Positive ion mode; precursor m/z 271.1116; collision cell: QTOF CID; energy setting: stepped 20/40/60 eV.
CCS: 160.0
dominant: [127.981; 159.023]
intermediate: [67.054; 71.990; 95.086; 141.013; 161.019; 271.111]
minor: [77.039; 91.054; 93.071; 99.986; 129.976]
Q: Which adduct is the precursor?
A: [M+H]+
Q: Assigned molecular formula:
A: C12H18N2O3S
Q: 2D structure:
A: CN(C(=O)c1csc(=O)[nH]1)C1CCC(CO)CC1
Q: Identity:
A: N-[4-(hydroxymethyl)cyclohexyl]-N-methyl-2-oxo-2,3-dihydro-1,3-thiazole-4-carboxamide
